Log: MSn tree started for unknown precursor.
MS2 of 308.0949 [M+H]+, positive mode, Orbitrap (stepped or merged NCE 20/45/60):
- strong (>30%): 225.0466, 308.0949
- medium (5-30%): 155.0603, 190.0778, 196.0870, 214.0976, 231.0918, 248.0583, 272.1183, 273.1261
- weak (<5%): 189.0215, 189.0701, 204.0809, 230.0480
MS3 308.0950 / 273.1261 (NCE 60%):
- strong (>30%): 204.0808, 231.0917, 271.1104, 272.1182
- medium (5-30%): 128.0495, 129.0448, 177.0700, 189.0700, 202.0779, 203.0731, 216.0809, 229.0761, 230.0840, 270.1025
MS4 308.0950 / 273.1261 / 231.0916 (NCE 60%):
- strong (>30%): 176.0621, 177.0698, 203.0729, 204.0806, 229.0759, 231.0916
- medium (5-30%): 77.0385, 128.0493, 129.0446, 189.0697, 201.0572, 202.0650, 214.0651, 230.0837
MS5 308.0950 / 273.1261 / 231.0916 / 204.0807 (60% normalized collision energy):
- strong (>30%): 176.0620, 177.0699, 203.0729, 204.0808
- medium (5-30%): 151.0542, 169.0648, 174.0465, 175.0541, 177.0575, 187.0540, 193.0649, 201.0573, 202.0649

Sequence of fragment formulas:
C18H15ClN3+, minus Cl gives C18H15N3+, minus C2H4N gives C16H11N2+, minus CHN gives C15H10N+
Elemental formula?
C18H14ClN3
Structural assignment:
Cc1nnc2n1-c1ccccc1C(c1ccc(Cl)cc1)=CC2
